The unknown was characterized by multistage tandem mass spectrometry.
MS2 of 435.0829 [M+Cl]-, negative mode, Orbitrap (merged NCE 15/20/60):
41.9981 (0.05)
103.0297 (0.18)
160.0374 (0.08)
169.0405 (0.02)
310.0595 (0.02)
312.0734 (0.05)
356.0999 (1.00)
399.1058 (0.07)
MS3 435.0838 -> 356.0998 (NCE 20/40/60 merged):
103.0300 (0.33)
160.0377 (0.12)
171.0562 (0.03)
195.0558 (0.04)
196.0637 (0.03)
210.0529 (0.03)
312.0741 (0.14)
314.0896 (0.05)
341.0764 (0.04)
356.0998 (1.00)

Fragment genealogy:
C20H15ClF3N4O2- -(CH2ClNO)-> C19H13F3N3O-
{"formula": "C20H15F3N4O2", "class": "Benzene and substituted derivatives / Trifluoromethylbenzenes", "smiles": "CC(=O)C1=C(C)N(c2cccc(C(F)(F)F)c2)C(=O)NC1c1ccc(C#N)nc1"}
